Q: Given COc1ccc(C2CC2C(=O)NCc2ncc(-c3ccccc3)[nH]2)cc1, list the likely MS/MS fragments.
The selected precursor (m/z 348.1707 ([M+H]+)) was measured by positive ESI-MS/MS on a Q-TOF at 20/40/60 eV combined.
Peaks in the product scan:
91.055 ... 8
103.055 ... 21
115.054 ... 9
130.066 ... 5
131.049 ... 10
132.057 ... 11
142.042 ... 9
143.049 ... 4
144.057 ... 6
145.073 ... 5
147.081 ... 15
157.076 ... 100
160.052 ... 42
174.103 ... 18
175.076 ... 36
348.171 ... 40
Ion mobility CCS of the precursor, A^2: 197.6
